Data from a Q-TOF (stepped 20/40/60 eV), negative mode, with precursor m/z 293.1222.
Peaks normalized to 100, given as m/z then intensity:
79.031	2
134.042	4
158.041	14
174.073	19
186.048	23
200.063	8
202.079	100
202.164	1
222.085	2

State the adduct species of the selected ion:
[M-H]-
Monoisotopic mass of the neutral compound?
294.1292
The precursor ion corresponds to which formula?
C14H15F2N4O-
Assign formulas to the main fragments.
202.079 C11H9FN3-, 200.063 C11H7FN3-, 186.048 C10H5FN3-, 174.073 C11H9FN-
m/z 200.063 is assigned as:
C11H7FN3-
To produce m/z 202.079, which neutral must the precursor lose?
C3H6FNO
Neutral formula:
C14H16F2N4O
Count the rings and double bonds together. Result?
8
Functional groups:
urea; benzene ring; pyrazole; aryl fluoride
Annotation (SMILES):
N(C(=O)NCC)c1c(C)cnn1Cc1cc(F)ccc1F
